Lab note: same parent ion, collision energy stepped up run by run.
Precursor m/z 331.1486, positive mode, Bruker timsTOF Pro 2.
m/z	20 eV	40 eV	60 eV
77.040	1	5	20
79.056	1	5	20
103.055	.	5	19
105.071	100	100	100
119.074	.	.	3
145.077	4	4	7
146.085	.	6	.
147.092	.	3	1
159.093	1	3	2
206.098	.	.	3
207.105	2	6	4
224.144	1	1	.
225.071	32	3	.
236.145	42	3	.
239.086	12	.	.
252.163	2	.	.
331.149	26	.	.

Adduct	[M+H]+
Fragments	239.086 C11H15N2O2S+; 236.145 C17H18N+; 105.071 C8H9+; 103.055 C8H7+; 79.056 C6H7+; 77.040 C6H5+
Formula	C18H22N2O2S
Smiles	Cc1cccc(CNc2cccc3c2CCN(S(C)(=O)=O)C3)c1
Name	2-methanesulfonyl-N-[(3-methylphenyl)methyl]-1,2,3,4-tetrahydroisoquinolin-5-amine
